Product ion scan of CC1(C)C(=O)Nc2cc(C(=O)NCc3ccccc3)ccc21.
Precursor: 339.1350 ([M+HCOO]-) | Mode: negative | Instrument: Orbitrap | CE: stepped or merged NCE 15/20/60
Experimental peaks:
(41.998 | 3) <CNO->;
(44.998 | 9);
(144.045 | 3) <C9H6NO->;
(187.051 | 4) <C10H7N2O2->;
(277.098 | 10) <C17H13N2O2->;
(278.106 | 25) <C17H14N2O2->;
(293.130 | 100) <C18H17N2O2->
